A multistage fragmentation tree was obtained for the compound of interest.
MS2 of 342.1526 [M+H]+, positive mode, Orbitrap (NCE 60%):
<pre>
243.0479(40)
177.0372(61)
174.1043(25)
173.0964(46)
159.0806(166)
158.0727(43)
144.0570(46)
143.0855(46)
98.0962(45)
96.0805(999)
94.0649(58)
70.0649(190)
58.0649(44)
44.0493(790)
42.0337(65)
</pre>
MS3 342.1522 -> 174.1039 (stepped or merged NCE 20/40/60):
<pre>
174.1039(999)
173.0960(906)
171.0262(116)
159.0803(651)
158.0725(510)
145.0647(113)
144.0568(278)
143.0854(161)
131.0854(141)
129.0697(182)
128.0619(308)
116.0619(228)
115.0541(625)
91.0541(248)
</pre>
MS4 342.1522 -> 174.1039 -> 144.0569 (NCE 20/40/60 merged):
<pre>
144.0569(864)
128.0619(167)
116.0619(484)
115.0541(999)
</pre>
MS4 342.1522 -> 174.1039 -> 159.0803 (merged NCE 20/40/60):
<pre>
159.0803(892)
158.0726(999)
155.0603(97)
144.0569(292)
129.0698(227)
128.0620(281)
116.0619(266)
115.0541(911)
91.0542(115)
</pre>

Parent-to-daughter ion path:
C20H24NO2S+ -(C8H10NOS)-> C12H14O+ -(C2H6)-> C10H8O+
C20H24NO2S+ -(C8H10NOS)-> C12H14O+ -(CH3)-> C11H11O+
formula: C20H23NO2S
smiles: COc1ccc2c(c1)C(C1CCN(C)CC1)Oc1ccccc1S2
name: methyl 11-(1-methyl-4-piperidinyl)-11H-dibenzo[b,e][1,4]oxathiepin-2-yl ether
